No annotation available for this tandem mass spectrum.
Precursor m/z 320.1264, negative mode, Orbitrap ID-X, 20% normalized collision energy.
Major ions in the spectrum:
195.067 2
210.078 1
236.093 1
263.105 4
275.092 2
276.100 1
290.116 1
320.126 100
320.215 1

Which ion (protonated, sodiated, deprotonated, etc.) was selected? [M-H]-
MONOISOTOPIC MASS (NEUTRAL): 321.1338
From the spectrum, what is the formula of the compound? C16H15N7O
Output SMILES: OCCn1cc(Nc2ccc3nnc(-c4ccccc4)n3n2)cn1
